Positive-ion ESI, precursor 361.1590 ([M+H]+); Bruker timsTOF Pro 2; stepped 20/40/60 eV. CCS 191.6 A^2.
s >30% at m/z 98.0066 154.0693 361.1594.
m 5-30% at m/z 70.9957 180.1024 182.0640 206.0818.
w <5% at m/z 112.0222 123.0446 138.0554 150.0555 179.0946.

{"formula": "C19H24N2O3S", "smiles": "C1(C)CN(C(=O)Cc2csc(C(C)(C)C)n2)c2cc(OC)ccc2O1"}
